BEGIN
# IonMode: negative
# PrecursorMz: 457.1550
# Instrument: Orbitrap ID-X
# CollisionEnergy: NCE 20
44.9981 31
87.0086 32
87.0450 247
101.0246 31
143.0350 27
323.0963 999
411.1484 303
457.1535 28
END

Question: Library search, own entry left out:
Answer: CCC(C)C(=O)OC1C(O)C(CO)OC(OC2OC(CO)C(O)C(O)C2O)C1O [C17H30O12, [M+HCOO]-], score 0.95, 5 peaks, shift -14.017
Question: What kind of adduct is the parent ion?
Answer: [M+HCOO]-
Question: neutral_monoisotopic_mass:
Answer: 412.1581
Question: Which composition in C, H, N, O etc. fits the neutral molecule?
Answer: C16H28O12
Question: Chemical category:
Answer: Organooxygen compounds / Carbohydrates and carbohydrate conjugates
Question: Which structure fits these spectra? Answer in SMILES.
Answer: C1(CO)OC(OC2OC(COC(=O)C(C)C)C(O)C(O)C2O)C(O)C(O)C1O
